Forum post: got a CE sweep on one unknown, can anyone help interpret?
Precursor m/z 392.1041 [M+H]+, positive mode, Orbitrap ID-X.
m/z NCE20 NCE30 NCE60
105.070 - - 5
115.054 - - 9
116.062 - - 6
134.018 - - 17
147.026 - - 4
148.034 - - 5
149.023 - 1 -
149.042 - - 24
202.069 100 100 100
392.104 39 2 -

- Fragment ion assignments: 202.069 C12H12NS+
- Best-fit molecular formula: C19H16F3N3OS
- Give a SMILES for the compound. Cc1sc(CCNC(=O)c2ccc(C(F)(F)F)nc2)nc1-c1ccccc1
